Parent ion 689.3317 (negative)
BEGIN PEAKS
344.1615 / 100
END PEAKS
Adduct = [2M-H]-
Neutral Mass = 345.1689
Formula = C18H23N3O4
Instrument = Bruker timsTOF Pro 2
Collision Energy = 40 eV
Ccs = 269.6
